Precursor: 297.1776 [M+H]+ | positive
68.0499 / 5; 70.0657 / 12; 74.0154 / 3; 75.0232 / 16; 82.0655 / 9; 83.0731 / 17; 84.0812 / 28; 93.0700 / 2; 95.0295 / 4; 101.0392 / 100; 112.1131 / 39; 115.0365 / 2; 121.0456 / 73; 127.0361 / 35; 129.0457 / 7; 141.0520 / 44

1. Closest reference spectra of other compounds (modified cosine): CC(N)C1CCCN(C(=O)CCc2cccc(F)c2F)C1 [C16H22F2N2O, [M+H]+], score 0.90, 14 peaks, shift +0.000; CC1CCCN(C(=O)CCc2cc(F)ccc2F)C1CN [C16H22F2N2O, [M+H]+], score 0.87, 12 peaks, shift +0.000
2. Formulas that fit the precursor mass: C16H22F2N2O (+1.0 ppm), C19H21FN2 (+4.9 ppm), C8H21FN8O3 (-5.9 ppm); 18 CHNOPSFCl formulas within 10 ppm
3. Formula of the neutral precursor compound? C16H22F2N2O
4. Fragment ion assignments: 141.0520 C8H7F2+; 127.0361 C7H5F2+; 112.1131 C7H14N+; 84.0812 C5H10N+; 83.0731 C5H9N+
5. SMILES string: CC(N)C1CCCN(C(=O)CCc2cc(F)ccc2F)C1
6. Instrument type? Bruker timsTOF Pro 2
7. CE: 60 eV
8. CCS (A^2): 159.7
